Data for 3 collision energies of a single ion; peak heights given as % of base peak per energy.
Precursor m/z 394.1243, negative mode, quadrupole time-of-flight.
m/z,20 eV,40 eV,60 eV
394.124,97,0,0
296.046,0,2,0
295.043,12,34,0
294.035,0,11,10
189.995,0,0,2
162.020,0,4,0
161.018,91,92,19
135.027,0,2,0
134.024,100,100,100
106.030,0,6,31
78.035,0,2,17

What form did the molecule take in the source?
[M-H]-
Which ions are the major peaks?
294.035 C15H8N3O2S-, 161.018 C8H5N2S-, 134.024 C7H4NO2-, 106.030 C6H4NO-, 78.035 C5H4N-
So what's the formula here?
C21H21N3O3S
Identify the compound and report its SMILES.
O=C(Nc1ccc(OC2CCCCC2O)cc1)c1cnc(-c2ccncc2)s1
What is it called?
N-{4-[(2-hydroxycyclohexyl)oxy]phenyl}-2-(pyridin-4-yl)-1,3-thiazole-5-carboxamide
